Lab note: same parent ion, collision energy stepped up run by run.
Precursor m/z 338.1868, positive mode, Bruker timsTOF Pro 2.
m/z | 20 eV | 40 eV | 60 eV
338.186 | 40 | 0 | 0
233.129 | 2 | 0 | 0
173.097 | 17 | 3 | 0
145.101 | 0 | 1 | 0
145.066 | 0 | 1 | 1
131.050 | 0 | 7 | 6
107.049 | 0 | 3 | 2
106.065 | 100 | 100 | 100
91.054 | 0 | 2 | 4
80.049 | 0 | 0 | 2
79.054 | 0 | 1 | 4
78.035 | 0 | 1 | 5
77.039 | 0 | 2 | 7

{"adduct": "[M+H]+", "fragments": "173.097 C12H13O+; 106.065 C7H8N+", "formula": "C20H23N3O2", "smiles": "O=C(NCCc1ccncc1)NC1CC2(CCC2)Oc2ccccc21", "name": "3-{3,4-dihydrospiro[1-benzopyran-2,1'-cyclobutan]-4-yl}-1-[2-(pyridin-4-yl)ethyl]urea"}
